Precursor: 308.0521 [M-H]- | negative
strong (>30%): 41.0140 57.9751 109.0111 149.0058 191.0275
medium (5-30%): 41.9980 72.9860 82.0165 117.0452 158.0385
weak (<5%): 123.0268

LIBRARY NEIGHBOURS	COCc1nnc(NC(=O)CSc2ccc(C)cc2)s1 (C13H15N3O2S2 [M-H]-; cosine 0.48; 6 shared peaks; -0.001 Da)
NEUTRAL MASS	309.0606
FORMULA	C13H15N3O2S2
FRAGMENTS	158.0385 C5H8N3OS-; 149.0058 C8H5OS-; 123.0268 C7H7S-; 109.0111 C6H5S-; 57.9751 CNS-; 41.9980 CNO-
DIAGNOSTIC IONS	41.9980 = cyanate
NAME	N-[5-(ethoxymethyl)-1,3,4-thiadiazol-2-yl]-2-(phenylthio)acetamide
SMILES	CCOCc1nnc(NC(=O)CSc2ccccc2)s1
INSTRUMENT	Orbitrap ID-X
COLLISION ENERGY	NCE 60
